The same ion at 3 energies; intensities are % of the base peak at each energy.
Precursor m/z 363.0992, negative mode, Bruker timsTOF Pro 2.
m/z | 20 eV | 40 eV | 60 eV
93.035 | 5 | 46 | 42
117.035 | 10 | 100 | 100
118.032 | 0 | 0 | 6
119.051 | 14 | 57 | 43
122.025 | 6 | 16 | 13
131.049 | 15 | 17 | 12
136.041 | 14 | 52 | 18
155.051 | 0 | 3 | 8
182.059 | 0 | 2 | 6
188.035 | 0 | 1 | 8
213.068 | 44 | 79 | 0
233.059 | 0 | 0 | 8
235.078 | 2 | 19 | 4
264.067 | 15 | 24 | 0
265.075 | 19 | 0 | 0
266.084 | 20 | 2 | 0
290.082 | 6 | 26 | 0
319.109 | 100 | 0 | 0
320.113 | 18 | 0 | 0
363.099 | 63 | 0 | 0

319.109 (C19H15N2O3-) rules the low-energy spectrum, and 117.035 (C8H5O-) rules the high-energy one.
Question: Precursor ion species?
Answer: [M-H]-
Question: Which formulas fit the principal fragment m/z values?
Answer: 319.109 C19H15N2O3-; 290.082 C18H12NO3-; 136.041 C7H6NO2-; 131.049 C9H7O-; 122.025 C6H4NO2-; 119.051 C8H7O-; 117.035 C8H5O-
Question: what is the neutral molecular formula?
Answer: C20H16N2O5
Question: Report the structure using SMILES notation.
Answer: O=C(c1cc(=O)c2ccccc2o1)N(Cc1ccc([N+](=O)[O-])cc1)C1CC1
